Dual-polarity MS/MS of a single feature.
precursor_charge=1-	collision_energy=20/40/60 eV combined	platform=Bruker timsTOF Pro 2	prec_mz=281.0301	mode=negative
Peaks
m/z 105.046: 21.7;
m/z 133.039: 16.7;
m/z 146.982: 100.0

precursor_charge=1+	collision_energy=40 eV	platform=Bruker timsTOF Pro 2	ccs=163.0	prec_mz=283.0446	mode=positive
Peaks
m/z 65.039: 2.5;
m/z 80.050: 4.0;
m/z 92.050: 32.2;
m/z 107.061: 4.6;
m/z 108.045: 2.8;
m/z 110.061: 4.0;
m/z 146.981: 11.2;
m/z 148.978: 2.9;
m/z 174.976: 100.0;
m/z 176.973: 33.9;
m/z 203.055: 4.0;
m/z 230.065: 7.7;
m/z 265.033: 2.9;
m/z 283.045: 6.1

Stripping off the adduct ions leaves 282.0374 from 281.0301 as [M-H]-, 282.0373 from 283.0446 as [M+H]+.
{"formula": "C13H9ClF2N2O", "fragments": "from the [M-H]- precursor, 146.982 C6H2ClF2-, 133.039 C7H5N2O-, 105.046 C6H5N2-", "smiles": "O=C(NCc1cccnc1)c1cc(F)c(F)cc1Cl"}
